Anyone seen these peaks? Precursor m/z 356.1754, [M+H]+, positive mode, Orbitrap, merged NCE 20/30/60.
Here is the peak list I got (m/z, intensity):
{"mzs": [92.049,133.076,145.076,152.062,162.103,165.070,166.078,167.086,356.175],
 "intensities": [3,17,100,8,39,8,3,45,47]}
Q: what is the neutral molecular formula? C23H21N3O
Structure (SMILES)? O=C(NCCc1nc2ccccc2[nH]1)C(c1ccccc1)c1ccccc1
